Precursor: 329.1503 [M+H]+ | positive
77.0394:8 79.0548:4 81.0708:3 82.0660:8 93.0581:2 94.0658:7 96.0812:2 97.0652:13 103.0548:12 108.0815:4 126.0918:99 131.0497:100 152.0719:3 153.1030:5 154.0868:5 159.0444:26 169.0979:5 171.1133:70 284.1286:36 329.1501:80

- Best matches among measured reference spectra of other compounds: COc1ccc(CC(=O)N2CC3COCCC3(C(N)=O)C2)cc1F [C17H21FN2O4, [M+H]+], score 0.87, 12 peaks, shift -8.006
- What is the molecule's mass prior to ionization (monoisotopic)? 328.1423
- What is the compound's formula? C18H20N2O4
- Assign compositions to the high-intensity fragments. 284.1286 C17H18NO3+; 171.1133 C8H15N2O2+; 159.0444 C10H7O2+; 131.0497 C9H7O+; 126.0918 C7H12NO+; 103.0548 C8H7+; 97.0652 C6H9O+; 77.0394 C6H5+
- Which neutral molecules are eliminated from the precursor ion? CH3NO (formamide (or NH3 + CO)) to 284.1286
- Structurally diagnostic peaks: 77.0394 = phenyl
- Which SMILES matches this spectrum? NC(=O)C12CCOCC1CN(C(=O)Cc1cc3ccccc3o1)C2
- Which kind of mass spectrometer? Bruker timsTOF Pro 2
- Energy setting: stepped 20/40/60 eV
- CCS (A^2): 179.8
